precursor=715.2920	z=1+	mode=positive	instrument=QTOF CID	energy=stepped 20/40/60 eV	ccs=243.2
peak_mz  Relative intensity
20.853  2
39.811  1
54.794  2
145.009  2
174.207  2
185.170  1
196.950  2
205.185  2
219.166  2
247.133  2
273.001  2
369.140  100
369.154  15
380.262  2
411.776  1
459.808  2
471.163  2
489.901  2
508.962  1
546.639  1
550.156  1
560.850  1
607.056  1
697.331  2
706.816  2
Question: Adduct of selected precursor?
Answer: [2M+Na]+
Question: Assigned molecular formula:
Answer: C16H21F3N2O3
Question: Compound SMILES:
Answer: c1cc(OC(F)(F)F)ccc1CC1(O)CCN(C(=O)N(C)C)CC1
